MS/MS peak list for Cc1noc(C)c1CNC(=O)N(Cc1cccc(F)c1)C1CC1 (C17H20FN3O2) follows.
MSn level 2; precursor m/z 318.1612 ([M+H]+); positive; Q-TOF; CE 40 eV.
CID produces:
68.050 <7.4>; 82.065 <3.3>; 83.029 <3.4>; 98.061 <3.7>; 109.046 <100.0>;
110.061 <8.9>; 111.058 <3.9>; 153.067 <30.6>
Ion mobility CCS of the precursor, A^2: 169.8
